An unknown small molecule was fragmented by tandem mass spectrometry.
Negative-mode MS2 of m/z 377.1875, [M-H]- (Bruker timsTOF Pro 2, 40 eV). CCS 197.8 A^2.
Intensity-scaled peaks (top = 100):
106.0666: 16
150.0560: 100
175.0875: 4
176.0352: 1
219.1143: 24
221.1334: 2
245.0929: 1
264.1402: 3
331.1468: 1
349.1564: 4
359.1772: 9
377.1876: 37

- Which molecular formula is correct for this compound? C23H26N2O3
- Write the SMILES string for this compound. Cc1c(NC(=O)C2(Cc3ccccc3)CC2)cccc1C(=O)N1CCOCC1
- What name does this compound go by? 1-benzyl-N-[2-methyl-3-(morpholine-4-carbonyl)phenyl]cyclopropane-1-carboxamide
